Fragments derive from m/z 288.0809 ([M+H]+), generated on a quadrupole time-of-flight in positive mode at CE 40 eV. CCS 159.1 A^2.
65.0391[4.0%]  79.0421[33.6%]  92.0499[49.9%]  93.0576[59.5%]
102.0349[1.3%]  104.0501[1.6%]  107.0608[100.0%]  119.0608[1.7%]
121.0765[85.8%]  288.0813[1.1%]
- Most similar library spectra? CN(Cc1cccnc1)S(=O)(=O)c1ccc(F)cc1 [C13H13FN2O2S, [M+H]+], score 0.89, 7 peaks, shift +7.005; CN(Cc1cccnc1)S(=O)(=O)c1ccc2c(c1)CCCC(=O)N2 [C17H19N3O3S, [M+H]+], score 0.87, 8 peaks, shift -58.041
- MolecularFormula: C14H13N3O2S
- Which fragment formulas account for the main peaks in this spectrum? 121.0765 C7H9N2+; 107.0608 C6H7N2+; 93.0576 C6H7N+
- Assigned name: 2-cyano-N-methyl-N-[(pyridin-3-yl)methyl]benzene-1-sulfonamide
- Give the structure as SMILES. c1ncccc1CN(C)S(=O)(=O)c1ccccc1C#N
